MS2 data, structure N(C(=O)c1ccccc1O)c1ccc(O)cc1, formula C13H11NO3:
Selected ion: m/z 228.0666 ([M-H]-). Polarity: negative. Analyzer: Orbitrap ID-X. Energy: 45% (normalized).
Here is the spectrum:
<mz>93.0340 106.0293 107.0371 108.0449 118.0293 134.0242 210.0553 228.0659</mz>
<intensity>1.00 0.07 0.16 0.57 0.10 0.41 0.29 0.07</intensity>
<assignment>"C6H5O-" "C6H4NO-" "C6H5NO-" "C6H6NO-" "C7H4NO-" "C7H4NO2-" "C13H8NO2-" "C13H10NO3-"</assignment>
